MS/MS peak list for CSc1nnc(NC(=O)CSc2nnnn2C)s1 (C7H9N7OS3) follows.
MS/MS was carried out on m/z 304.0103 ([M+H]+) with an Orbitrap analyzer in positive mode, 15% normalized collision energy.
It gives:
strong (>30%): 148.000 [C3H6N3S2+] 157.018 [C4H5N4OS+] 191.972 [C4H6N3S3+] 219.967 [C5H6N3OS3+] 304.010 [C7H10N7OS3+]
medium (5-30%): 90.967 101.017
weak (<5%): 56.013 [C2H2NO+] 74.990 [C2H3OS+] 87.001 [C2H3N2S+] 117.978 122.939 149.950 163.966 177.956 [C3H4N3S3+] 187.995 [C5H6N3OS2+]
